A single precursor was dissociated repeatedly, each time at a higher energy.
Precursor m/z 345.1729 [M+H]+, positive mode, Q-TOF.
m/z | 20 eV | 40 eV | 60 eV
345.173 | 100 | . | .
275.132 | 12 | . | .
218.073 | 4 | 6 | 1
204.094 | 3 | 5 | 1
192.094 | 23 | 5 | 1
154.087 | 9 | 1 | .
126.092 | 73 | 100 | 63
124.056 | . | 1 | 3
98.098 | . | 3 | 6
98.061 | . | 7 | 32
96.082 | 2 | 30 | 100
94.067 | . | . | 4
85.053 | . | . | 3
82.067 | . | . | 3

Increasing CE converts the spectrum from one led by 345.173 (C18H22FN4O2+) to one led by 96.082 (C6H10N+).
Assign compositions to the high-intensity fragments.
275.132 C14H16FN4O+, 192.094 C10H11FN3+, 126.092 C7H12NO+, 98.061 C5H8NO+, 96.082 C6H10N+
Predicted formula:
C18H21FN4O2
SMILES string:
C1COCC2(CC2)N1CC(=O)Nc1cc(C)nn1-c1ccc(F)cc1
